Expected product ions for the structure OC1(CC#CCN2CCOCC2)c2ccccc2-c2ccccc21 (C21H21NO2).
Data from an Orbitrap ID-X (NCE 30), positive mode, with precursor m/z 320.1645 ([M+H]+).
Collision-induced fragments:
302.154 36 C21H20NO+
300.138 46
231.117 65
217.101 24 C17H13+
215.085 48 C17H11+
165.070 100 C13H9+
136.075 25 C8H10NO+
107.073 49 C7H9N+
100.075 93 C5H10NO+
72.044 33 C3H6NO+
56.049 31 C3H6N+
45.033 32 C2H5O+
